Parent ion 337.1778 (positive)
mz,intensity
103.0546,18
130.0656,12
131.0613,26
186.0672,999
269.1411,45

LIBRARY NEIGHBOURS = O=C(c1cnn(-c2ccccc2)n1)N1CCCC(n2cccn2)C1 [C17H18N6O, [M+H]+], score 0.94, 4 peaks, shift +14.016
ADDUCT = [M+H]+
NEUTRAL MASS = 336.1699
FORMULA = C18H20N6O
PRECURSOR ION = C18H21N6O+
FRAGMENTS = 269.1411 C15H17N4O+, 186.0672 C10H8N3O+
SMILES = Cc1cccc(-n2ncc(C(=O)N3CCCC(n4cccn4)C3)n2)c1
INSTRUMENT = Bruker timsTOF Pro 2
COLLISION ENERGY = 40 eV
CCS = 184.3
